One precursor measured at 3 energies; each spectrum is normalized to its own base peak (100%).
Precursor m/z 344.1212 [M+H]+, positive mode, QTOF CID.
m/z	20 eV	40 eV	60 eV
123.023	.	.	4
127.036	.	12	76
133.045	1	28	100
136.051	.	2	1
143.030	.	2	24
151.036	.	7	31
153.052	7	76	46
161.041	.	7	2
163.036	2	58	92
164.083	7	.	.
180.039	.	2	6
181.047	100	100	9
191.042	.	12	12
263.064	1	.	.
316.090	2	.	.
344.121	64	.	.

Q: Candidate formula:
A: C18H15F2N3O2
Q: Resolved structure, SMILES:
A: C1CCC1c1nc(-c2noc(C3CC3c3ccc(F)cc3F)n2)co1
